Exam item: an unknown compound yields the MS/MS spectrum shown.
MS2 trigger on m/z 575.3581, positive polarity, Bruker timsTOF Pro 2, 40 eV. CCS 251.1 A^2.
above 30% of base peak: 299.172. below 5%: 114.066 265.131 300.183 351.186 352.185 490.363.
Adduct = [2M+Na]+
Formula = C16H24N2O2
Smiles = CC(C)CC1COCCN1C(=O)c1ccc(CN)cc1
